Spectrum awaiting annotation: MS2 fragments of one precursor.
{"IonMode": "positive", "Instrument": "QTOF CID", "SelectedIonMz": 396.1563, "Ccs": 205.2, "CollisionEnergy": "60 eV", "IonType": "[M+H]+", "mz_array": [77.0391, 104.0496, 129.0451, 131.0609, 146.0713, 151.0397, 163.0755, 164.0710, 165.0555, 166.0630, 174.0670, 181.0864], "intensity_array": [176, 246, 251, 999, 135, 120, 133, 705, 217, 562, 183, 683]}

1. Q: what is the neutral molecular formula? C21H21N3O5
2. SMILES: O=C(CC(NC(=O)c1cnc2ccccc2n1)c1ccc(OC)c(OC)c1)OC
3. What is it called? methyl 3-(3,4-dimethoxyphenyl)-3-[(quinoxalin-2-yl)formamido]propanoate
